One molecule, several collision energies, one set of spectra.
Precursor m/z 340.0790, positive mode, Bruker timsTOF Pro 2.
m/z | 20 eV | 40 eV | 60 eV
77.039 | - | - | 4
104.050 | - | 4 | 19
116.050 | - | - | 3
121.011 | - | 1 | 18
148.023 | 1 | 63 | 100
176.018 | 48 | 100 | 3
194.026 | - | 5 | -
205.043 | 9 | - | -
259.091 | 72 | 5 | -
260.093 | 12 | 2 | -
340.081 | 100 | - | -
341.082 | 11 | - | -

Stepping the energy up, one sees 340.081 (C14H18N3O3S2+) lose its lead to 148.023 (C8H6NS+).
1. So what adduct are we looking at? [M+H]+
2. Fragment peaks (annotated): 259.091 C14H15N2OS+; 176.018 C9H6NOS+; 148.023 C8H6NS+
3. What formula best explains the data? C14H17N3O3S2
4. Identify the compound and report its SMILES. Cc1ccc2snc(C(=O)N3CCCC(S(N)(=O)=O)C3)c2c1
